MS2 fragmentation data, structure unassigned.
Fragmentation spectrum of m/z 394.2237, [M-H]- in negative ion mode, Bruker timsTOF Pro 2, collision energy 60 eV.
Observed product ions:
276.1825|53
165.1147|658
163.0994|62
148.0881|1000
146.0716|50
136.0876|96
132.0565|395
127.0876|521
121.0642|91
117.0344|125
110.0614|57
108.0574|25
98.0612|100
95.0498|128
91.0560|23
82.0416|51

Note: [M-H]- assumed; M = 394.2237 + 1.0073 = 395.2310 Da.
Of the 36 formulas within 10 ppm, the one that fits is C22H29N5O2 (-2.9 ppm, RDBE 11).
Working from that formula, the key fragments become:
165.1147 C8H13N4-, loss of C14H15NO2
148.0881 C8H10N3-, loss of C14H18N2O2
132.0565 C7H6N3-, loss of C15H22N2O2
127.0876 C6H11N2O-, loss of C16H17N3O
95.0498 C6H7O-, loss of C16H21N5O
The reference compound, Cc1nc(C2CCCCN2C(=O)C2CCCN(C(=O)Cc3ccccc3)C2)n[nH]1, has the formula C22H29N5O2.
